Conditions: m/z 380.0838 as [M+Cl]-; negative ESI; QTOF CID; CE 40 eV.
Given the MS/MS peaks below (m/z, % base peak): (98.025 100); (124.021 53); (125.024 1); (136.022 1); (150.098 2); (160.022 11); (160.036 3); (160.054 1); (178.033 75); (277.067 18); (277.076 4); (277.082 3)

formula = C17H19N3O3S
smiles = CC(CNC(=O)CCN1C(=O)CCC1=O)c1nc2ccccc2s1
